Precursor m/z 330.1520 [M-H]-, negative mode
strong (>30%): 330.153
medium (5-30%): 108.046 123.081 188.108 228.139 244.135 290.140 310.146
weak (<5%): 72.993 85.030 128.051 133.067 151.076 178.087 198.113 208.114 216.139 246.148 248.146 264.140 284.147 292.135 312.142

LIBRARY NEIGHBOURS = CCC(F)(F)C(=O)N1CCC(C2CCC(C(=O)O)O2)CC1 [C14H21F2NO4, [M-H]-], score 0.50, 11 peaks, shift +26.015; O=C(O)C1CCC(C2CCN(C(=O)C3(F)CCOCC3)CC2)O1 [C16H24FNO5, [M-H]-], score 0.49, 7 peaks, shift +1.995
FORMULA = C16H23F2NO4
NEUTRAL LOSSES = FH (hydrogen fluoride) to 310.146
RDBE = 5
SMILES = CC(F)(F)C1(C(=O)N2CCC(C3CCC(C(=O)O)O3)CC2)CC1
INSTRUMENT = Bruker timsTOF Pro 2
COLLISION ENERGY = 40 eV
CCS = 182.2
